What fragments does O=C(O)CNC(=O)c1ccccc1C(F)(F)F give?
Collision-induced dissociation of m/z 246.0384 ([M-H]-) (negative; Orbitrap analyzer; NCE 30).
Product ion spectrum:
abundant (above 30% of base peak): 145.0264 [C7H4F3-], 162.0353 [C9H5FNO-]. less abundant (5-30%): 68.9953 [CF3-], 134.0405, 142.0292 [C9H4NO-], 182.0415 [C9H6F2NO-]. low abundance (below 5%): 41.9981 [CNO-], 132.0449 [C8H6NO-], 189.0162, 246.0374 [C10H7F3NO3-].
